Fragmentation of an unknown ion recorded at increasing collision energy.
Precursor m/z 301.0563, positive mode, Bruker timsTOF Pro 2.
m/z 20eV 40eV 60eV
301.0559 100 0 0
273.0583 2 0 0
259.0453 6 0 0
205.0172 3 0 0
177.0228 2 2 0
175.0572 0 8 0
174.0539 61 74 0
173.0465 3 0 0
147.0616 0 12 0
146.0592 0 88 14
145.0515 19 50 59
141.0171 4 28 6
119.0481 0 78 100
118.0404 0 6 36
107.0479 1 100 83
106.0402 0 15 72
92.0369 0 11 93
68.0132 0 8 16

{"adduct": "[M+H]+", "fragments": "174.0539 C8H6N4O+; 141.0171 C7H6FS+; 118.0404 C6H4N3+; 106.0402 C5H4N3+", "formula": "C14H9FN4OS", "smiles": "N#Cc1cnn2c(O)cc(CSc3ccccc3F)nc12"}
